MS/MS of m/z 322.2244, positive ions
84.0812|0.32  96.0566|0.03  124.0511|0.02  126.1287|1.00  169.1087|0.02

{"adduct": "[M+H]+", "neutral_mass": "321.2165", "formula": "C16H27N5O2", "precursor_ion": "C16H28N5O2+", "fragments": "126.1287 C8H16N+; 84.0812 C5H10N+", "diagnostic_ions": "84.0812 = tetrahydropyridinium (piperidine type)", "groups": "amide, tertiary amine, piperidine, pyrazole", "name": "N-{1-[(ethylcarbamoyl)methyl]-1H-pyrazol-3-yl}-1-(propan-2-yl)piperidine-2-carboxamide", "smiles": "N(C(=O)C1CCCCN1C(C)C)c1ccn(CC(=O)NCC)n1", "instrument": "Bruker timsTOF Pro 2", "collision_energy": "40 eV", "ccs": "172.4"}
